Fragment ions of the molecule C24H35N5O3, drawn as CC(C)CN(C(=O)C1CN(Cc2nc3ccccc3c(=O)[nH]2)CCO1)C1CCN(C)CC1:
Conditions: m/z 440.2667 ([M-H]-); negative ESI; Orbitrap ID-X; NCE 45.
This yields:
[200.0820,100%] "C11H10N3O-"
[214.0975,52%]
[239.1759,99%] "C13H23N2O2-"
